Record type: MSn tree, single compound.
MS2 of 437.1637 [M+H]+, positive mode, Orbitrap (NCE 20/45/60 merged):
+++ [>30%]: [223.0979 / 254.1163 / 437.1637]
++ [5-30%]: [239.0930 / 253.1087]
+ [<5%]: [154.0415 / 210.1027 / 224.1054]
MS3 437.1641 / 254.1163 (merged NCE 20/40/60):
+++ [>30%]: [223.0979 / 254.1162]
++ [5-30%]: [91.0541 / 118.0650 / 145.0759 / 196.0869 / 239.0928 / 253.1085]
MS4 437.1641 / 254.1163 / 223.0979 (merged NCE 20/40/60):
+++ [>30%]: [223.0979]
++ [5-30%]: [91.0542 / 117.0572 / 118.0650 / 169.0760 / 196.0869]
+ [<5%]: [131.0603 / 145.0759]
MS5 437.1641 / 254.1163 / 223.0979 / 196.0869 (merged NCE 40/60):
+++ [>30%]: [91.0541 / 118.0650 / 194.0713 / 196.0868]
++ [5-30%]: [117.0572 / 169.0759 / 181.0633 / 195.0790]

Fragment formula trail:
C23H25N4O3S+, minus C9H11O2S gives C14H14N4O+, minus CH3O gives C13H11N4+, minus CHN gives C12H10N3+
Question: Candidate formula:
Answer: C23H24N4O3S
Question: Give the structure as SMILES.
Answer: COc1ccc2nc(-c3ccc(C)c(NS(=O)(=O)c4cc(C)c(C)cc4C)c3)cn2n1
